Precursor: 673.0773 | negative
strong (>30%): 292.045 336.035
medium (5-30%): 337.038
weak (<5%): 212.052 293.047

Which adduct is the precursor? [2M-H]-. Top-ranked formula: C15H12FNO5S. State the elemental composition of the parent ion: C30H23F2N2O10S2-. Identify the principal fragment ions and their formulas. 336.035 C15H11FNO5S-; 292.045 C14H11FNO3S-; 212.052 C13H7FNO-. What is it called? 3-(3-fluorobenzamido)-5-methanesulfonylbenzoic acid. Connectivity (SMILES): CS(=O)(=O)c1cc(NC(=O)c2cccc(F)c2)cc(C(=O)O)c1. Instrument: Bruker timsTOF Pro 2. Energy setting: 40 eV. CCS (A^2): 259.1.
